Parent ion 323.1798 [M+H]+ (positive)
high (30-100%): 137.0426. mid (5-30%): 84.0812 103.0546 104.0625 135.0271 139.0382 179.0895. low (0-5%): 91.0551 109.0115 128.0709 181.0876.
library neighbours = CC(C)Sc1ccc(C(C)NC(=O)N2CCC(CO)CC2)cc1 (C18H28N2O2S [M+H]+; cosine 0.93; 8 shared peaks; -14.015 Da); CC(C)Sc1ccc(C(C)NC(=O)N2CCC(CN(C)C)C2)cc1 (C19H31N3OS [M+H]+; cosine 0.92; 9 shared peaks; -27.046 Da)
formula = C17H26N2O2S
fragments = 179.0895 C11H15S+, 137.0426 C8H9S+, 135.0271 C8H7S+
rdbe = 6
smiles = C1CC(O)CN(C(=O)NC(C)c2ccc(SC(C)C)cc2)C1
instrument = Bruker timsTOF Pro 2
collision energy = 40 eV
ccs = 183.0
